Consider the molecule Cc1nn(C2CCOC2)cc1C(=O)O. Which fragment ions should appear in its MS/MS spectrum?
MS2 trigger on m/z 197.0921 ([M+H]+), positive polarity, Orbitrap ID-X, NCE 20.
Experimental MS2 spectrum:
TALL [>30%]: [71.049 [C4H7O+] / 197.092 [C9H13N2O3+]]
MEDIUM [5-30%]: [127.050 [C5H7N2O2+]]
SHORT [<5%]: [41.039 [C3H5+] / 43.054 [C3H7+] / 167.082 [C8H11N2O2+]]
